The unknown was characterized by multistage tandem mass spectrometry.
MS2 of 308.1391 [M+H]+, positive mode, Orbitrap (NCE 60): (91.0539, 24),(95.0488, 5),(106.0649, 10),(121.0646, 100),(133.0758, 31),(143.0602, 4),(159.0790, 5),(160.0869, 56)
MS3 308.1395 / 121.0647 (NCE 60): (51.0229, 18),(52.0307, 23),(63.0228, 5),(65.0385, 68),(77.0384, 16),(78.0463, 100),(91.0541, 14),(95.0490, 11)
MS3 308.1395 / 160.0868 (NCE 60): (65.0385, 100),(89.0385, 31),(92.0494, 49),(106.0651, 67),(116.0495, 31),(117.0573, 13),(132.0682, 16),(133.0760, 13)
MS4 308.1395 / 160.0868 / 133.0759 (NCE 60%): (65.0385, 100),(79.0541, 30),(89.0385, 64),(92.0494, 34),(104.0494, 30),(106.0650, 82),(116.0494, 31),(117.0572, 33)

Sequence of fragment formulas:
C18H18N3O2+, minus C10H9N3O gives C8H9O+
C18H18N3O2+, minus C9H8O2 gives C9H10N3+, minus CHN gives C8H9N2+
- What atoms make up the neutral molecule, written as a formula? C18H17N3O2
- Propose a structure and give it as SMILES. COc1cccc(CC(=O)Nc2ccc(-c3ccn[nH]3)cc2)c1
